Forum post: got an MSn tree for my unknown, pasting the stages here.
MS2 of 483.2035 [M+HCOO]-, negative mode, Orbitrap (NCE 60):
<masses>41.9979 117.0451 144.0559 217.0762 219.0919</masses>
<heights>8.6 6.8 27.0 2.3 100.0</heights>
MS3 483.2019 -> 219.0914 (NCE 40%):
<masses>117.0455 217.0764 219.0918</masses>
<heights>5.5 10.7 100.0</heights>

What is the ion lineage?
C28H27N4O4- -(C13H16N2O4)-> C15H11N2-
FORMULA: C27H26N4O2
SMILES: N(C(=O)c1cn(CCOC)c2ccccc12)C(Cc1ccccc1)c1nc2ccccc2[nH]1
